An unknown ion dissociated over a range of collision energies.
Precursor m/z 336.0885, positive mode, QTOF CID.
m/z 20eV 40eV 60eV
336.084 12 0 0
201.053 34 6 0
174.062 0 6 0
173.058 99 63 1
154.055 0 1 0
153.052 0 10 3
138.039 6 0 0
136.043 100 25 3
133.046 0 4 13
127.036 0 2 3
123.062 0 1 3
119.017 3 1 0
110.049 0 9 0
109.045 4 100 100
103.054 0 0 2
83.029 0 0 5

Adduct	[M+H]+
Fragments	201.053 C10H8F3O+, 173.058 C9H8F3+, 136.043 C4H10NO2S+
Formula	C14H16F3NO3S
Name	N-(1,1-dioxo-1lambda6-thiolan-3-yl)-4,4,4-trifluoro-3-phenylbutanamide
Smiles	O=C(CC(c1ccccc1)C(F)(F)F)NC1CCS(=O)(=O)C1
